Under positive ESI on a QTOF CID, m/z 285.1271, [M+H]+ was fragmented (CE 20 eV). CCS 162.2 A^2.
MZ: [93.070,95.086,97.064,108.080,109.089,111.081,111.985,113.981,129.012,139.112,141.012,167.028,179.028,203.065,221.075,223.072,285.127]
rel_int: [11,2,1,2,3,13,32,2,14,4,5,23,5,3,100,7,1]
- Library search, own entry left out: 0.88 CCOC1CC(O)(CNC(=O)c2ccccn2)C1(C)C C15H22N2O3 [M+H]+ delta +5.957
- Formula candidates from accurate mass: C13H20N2O3S (+1.3 ppm), C16H16F4 (+3.6 ppm), C9H19F2N4O2P (-5.4 ppm), C15H21ClO3 (+6.7 ppm), C9H20N2O8 (-7.5 ppm); 31 CHNOPSFCl formulas within 10 ppm
- MolecularFormula: C13H20N2O3S
- SMILES: CCOC1CC(O)(CNC(=O)c2cscn2)C1(C)C
